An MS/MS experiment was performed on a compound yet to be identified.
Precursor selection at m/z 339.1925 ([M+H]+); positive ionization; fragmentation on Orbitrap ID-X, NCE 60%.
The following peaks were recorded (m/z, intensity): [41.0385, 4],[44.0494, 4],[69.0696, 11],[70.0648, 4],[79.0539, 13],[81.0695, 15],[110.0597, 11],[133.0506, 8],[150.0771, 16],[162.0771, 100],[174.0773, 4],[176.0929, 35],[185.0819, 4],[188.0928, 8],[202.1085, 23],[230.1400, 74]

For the [M+H]+ case the neutral comes to 339.1925 - 1.0073 = 338.1852 Da.
A 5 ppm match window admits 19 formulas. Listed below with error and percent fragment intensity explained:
C10H23F5N6O -0.4 ppm, 23%
C18H22N6O -0.8 ppm, 100%
C17H26N2O5 +3.1 ppm, 18%
C15H23FN6O2 -4.2 ppm, 99%
Fragment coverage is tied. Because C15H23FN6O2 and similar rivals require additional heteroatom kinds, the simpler C18H22N6O is chosen (-0.8 ppm; RDBE 11).
So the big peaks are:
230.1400 C12H16N5+, loss of C6H7NO
202.1085 C10H12N5+, loss of C8H11NO
176.0929 C8H10N5+, loss of C10H13NO
162.0771 C7H8N5+, loss of C11H15NO
150.0771 C6H8N5+, loss of C12H15NO
Cleaved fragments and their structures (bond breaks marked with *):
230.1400 *CC1CCN(c2ncnc3c2cnn3C)CC1
150.0771 *N(*)c1ncnc2c1cnn2C
Confirmed: Cc1cccnc1OCC1CCN(c2ncnc3c2cnn3C)CC1 (C18H22N6O).
